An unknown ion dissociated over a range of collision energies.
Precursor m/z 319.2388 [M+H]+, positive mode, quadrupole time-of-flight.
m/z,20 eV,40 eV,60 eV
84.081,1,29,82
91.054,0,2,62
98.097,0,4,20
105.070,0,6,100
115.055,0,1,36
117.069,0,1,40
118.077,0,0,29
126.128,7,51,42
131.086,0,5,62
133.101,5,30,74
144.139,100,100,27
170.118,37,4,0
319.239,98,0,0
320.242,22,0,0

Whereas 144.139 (C8H18NO+) is the most intense fragment under gentle conditions, 105.070 (C8H9+) prevails under harsh ones.
FRAGMENTS	170.118 C9H16NO2+, 144.139 C8H18NO+, 133.101 C10H13+, 131.086 C10H11+, 126.128 C8H16N+, 118.077 C9H10+, 117.069 C9H9+, 115.055 C9H7+
FORMULA	C19H30N2O2
NAME	N-[2-(2,6-dimethylphenyl)ethyl]-4-ethyl-4-(hydroxymethyl)piperidine-1-carboxamide
SMILES	CCC1(CO)CCN(C(=O)NCCc2c(C)cccc2C)CC1
